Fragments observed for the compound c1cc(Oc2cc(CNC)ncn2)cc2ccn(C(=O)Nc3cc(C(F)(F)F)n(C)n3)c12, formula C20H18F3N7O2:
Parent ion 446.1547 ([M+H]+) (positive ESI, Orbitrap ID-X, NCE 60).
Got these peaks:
#m/z Relative annotation
70.0287 1.00
212.0820 0.86 C12H10N3O+
143.0604 0.37 C9H7N2+
157.0761 0.21
134.0600 0.16 C8H8NO+
169.0762 0.15
44.0495 0.14 C2H6N+
184.0872 0.14 C11H10N3+
123.0791 0.14
96.0443 0.12
197.0709 0.12
122.0712 0.11 C6H8N3+
196.0871 0.10 C12H10N3+
255.1243 0.10 C14H15N4O+
132.0445 0.10 C8H6NO+
95.0604 0.09 C5H7N2+
